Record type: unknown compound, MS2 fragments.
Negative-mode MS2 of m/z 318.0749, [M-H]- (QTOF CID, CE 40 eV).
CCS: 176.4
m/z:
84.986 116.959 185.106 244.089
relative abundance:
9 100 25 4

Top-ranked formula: C15H17N3OS2
Can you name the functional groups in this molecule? amide, thioether, benzene ring
Please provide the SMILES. O=C(CSc1nncs1)NCCC1Cc2ccccc2C1
Common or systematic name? N-[2-(2,3-dihydro-1H-inden-2-yl)ethyl]-2-(1,3,4-thiadiazol-2-ylsulfanyl)acetamide
